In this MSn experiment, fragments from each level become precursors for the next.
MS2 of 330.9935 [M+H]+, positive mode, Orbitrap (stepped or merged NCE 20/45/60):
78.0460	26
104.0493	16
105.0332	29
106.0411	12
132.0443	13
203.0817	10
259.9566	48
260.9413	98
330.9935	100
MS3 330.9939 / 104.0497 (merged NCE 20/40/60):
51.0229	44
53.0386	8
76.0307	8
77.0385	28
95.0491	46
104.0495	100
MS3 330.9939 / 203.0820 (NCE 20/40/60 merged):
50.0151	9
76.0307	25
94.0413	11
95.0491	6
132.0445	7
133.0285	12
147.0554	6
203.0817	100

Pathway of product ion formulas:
C11H12IN2O2+, minus HI gives C11H11N2O2+
1. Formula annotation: C11H11IN2O2
2. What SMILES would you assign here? c1cc(-c2nnc(CC)o2)cc(I)c1OC
